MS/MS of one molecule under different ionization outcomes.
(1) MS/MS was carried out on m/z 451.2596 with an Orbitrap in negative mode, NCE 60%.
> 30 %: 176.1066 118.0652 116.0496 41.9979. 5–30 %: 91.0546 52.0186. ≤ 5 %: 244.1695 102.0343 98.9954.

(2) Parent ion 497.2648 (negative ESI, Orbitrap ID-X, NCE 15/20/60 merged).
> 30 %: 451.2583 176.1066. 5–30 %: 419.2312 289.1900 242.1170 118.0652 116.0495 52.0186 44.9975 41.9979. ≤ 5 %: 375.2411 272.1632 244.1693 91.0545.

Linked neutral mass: 452.2669 from 451.2596 as [M-H]-, 452.2666 from 497.2648 as [M+HCOO]-
1. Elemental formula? C27H36N2O4
2. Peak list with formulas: from the [M-H]- precursor, 176.1066 C11H14NO-; 118.0652 C8H8N-; 116.0496 C8H6N-; 52.0186 C3H2N-; 41.9979 CNO-
3. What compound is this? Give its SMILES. COC(=O)C(Cc1ccccc1)NC(=O)C(CC(C)C)NC(=O)c1ccc(C(C)(C)C)cc1
